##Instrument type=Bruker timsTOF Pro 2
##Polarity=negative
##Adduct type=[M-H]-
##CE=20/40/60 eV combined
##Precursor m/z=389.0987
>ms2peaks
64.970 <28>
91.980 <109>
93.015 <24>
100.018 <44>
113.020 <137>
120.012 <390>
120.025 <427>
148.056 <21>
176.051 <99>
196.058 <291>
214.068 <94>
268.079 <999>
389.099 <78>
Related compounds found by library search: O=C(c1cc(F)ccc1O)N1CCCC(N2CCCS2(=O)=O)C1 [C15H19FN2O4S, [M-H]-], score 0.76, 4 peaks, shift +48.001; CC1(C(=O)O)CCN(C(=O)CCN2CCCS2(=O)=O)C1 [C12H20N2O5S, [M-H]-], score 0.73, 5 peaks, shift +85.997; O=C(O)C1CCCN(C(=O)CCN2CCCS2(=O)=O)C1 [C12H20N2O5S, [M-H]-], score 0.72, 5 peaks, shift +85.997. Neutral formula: C16H20F2N2O5S. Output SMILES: O=C(O)CCN(Cc1cccc(F)c1F)C(=O)CCN1CCCS1(=O)=O.
